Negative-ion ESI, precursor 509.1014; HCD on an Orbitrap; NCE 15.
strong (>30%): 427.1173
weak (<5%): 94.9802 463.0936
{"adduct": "[M+HCOO]-", "candidate_formulas": "C22H18Cl2N8 (+0.1 ppm), C23H22ClFO7 (-1.3 ppm), C11H15F6N10O2P (+2.3 ppm), C15H20ClF2N8O3P (-4.4 ppm); 201 CHNOPSFCl formulas within 5 ppm", "formula": "C22H18Cl2N8", "precursor_ion": "C23H19Cl2N8O2-", "fragments": "427.1173 C22H16ClN8-", "class": "Pyrimidines and pyrimidine derivatives", "smiles": "Cc1cnc(-c2cnc(NCCNc3ccc(C#N)cn3)nc2-c2ccc(Cl)cc2Cl)[nH]1"}
